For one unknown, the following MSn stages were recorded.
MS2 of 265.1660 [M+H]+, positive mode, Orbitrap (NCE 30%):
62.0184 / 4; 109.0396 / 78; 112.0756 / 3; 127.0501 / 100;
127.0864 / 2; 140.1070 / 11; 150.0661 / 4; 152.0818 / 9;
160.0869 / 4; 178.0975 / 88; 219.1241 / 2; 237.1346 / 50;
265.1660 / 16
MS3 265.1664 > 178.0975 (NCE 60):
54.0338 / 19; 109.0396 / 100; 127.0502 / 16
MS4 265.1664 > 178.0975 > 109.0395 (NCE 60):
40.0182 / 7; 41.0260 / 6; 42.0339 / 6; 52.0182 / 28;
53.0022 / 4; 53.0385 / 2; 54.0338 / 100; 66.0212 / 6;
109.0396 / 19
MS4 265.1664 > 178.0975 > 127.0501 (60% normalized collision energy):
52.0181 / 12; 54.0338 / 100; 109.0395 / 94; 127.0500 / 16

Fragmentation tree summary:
C13H21N4O2+ -(C4H9NO)-> C9H12N3O+ -(C4H7N)-> C5H5N2O+
Composition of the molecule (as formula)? C13H20N4O2
Top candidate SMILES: Cn1ccc(C(=O)N2CCC(N3CCOCC3)C2)n1
